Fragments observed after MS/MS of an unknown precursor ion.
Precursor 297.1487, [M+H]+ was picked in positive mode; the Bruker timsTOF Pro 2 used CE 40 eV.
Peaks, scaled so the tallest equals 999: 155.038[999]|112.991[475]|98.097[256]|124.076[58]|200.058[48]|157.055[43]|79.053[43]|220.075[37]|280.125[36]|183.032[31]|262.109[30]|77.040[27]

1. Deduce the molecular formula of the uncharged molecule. C14H21ClN4O
2. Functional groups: amide; primary amine; piperidine; pyrimidine; aryl chloride
3. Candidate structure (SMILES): CC(C)c1ncc(Cl)c(C(=O)N2CCC(CN)CC2)n1
4. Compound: 1-{1-[5-chloro-2-(propan-2-yl)pyrimidine-4-carbonyl]piperidin-4-yl}methanamine
